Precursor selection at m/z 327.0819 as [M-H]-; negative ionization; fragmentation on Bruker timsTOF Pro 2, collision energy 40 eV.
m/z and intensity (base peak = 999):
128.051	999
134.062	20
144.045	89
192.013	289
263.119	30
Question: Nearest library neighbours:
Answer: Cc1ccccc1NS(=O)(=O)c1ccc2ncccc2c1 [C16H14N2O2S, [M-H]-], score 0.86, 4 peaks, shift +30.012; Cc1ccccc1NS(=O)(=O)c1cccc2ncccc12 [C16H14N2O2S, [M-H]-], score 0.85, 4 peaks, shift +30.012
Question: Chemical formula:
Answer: C17H16N2O3S
Question: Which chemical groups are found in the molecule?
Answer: phenol, aniline nitrogen, sulfonamide, benzene ring, pyridine
Question: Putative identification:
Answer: N-(3-hydroxy-2,4-dimethylphenyl)quinoline-5-sulfonamide
Question: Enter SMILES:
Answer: Cc1ccc(NS(=O)(=O)c2cccc3ncccc23)c(C)c1O
